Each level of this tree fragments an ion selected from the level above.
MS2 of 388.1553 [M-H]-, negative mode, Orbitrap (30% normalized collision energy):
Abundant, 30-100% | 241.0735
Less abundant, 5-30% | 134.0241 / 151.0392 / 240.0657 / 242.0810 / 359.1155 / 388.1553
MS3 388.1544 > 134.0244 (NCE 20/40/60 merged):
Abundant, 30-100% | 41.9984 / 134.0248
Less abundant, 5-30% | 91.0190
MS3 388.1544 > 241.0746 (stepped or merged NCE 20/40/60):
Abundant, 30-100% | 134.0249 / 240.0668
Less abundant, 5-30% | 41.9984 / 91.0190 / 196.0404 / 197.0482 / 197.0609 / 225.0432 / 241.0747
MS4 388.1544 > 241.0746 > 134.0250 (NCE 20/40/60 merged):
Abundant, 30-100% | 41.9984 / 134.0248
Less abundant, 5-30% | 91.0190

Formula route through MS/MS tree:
C24H22NO4- -(C17H18O2)-> C7H4NO2-
C24H22NO4- -(C10H11O)-> C14H11NO3- -(C7H7O)-> C7H4NO2-
- Molecular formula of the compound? C24H23NO4
- Structural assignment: CCC(Oc1cccc(NC(=O)c2cccc(OC)c2)c1)C(=O)c1ccccc1
